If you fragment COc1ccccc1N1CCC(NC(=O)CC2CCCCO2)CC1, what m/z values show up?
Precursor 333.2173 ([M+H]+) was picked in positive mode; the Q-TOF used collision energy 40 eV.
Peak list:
85.065 | 15.8% (C5H9O+)
121.052 | 7.6% (C7H7NO+)
126.092 | 7.0% (C7H12NO+)
134.060 | 5.2% (C8H8NO+)
136.076 | 43.8% (C8H10NO+)
162.092 | 24.0% (C10H12NO+)
174.092 | 7.3% (C11H12NO+)
175.099 | 6.4% (C11H13NO+)
188.108 | 5.0% (C12H14NO+)
190.123 | 100.0% (C12H16NO+)
210.149 | 6.7% (C12H20NO2+)
